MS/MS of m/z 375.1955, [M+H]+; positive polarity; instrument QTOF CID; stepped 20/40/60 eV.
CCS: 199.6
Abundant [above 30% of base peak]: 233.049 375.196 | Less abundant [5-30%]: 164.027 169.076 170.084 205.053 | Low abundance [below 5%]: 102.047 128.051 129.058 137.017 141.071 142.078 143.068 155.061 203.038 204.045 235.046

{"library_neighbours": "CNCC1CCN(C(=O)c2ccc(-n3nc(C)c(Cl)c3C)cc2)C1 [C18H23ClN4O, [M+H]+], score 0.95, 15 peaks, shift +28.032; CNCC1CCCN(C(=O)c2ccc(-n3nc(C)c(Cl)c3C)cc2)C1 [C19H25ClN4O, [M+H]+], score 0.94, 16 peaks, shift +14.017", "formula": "C20H27ClN4O", "smiles": "CCN(C)CC1CCN(C(=O)c2ccc(-n3nc(C)c(Cl)c3C)cc2)C1"}
